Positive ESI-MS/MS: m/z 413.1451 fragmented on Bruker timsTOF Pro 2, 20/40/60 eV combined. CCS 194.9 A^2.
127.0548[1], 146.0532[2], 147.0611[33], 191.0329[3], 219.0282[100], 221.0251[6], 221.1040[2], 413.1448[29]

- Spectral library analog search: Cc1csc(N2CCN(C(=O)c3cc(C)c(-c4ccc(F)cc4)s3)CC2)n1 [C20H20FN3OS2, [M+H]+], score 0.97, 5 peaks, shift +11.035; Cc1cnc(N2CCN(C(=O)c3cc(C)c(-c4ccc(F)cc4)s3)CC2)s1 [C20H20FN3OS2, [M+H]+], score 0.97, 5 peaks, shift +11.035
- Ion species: [M+H]+
- Formulas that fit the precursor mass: C18H28ClF2O4P (-0.9 ppm), C11H26ClFN4O9 (+1.4 ppm), C21H21FN4O2S (+2.2 ppm), C21H24N4OS2 (-3.2 ppm), C14H21F4N6O2P (-5.2 ppm); 189 CHNOPSFCl formulas within 10 ppm
- What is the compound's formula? C21H21FN4O2S
- Which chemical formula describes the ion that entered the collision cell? C21H22FN4O2S+
- Fragmentation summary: 219.0282 C12H8FOS+
- Structural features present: amide, methoxy, benzene ring, piperazine, thiophene, pyrimidine, aryl fluoride
- Predicted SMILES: COc1ccnc(N2CCN(C(=O)c3cc(C)c(-c4ccc(F)cc4)s3)CC2)n1
- Structure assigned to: 2-{4-[5-(4-fluorophenyl)-4-methylthiophene-2-carbonyl]piperazin-1-yl}-4-methoxypyrimidine
